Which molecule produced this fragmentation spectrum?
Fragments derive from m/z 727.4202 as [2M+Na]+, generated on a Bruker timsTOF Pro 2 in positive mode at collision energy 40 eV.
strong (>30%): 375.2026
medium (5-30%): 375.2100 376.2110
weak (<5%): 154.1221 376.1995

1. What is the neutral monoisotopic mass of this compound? 352.2151
2. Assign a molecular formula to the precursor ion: C44H56N4NaO4+
3. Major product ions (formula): 154.1221 C9H16NO+
4. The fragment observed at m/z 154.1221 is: C9H16NO+
5. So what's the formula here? C22H28N2O2
6. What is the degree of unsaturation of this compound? 10
7. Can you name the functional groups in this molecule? amide, tertiary amine, benzene ring, morpholine
8. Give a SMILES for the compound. CCC(C(=O)NCC1CN(Cc2ccccc2)CCO1)c1ccccc1
